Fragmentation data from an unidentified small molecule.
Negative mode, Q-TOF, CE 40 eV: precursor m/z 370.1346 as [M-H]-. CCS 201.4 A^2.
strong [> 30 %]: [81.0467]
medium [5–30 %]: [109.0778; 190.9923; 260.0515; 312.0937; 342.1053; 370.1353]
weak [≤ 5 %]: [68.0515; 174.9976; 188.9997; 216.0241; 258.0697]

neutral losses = C2H4 (ethylene) to 342.1053
formula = C18H21N5O2S
smiles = CCn1nc(C)cc1C(=O)Nc1ccc2nc(N3CCOCC3)sc2c1
